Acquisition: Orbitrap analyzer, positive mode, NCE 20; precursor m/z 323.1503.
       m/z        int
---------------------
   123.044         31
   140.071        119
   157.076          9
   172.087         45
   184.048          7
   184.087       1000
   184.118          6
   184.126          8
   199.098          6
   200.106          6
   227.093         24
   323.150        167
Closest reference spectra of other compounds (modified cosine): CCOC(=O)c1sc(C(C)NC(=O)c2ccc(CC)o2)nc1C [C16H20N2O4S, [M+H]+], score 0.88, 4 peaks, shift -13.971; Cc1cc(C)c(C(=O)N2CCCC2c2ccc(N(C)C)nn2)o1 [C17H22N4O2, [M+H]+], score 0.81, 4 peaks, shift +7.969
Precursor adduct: [M+H]+
Identify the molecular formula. C18H18N4O2
Assign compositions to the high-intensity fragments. 184.087 C11H10N3+, 172.087 C10H10N3+, 140.071 C7H10NO2+, 123.044 C7H7O2+
Assigned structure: Cc1cc(C(=O)N2CCc3[nH]cnc3C2c2cccnc2)oc1C
